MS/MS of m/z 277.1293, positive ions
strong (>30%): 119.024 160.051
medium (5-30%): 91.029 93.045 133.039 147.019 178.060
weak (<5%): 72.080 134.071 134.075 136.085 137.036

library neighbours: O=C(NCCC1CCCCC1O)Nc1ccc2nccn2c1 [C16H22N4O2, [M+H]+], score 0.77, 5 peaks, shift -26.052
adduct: [M+H-NH3]+
formula: C13H19N5O3
smiles: CNC(=O)c1cccc(NC(=O)NCC(C)(C)C(N)=O)n1
instrument: Bruker timsTOF Pro 2
collision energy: 40 eV
ccs: 164.3
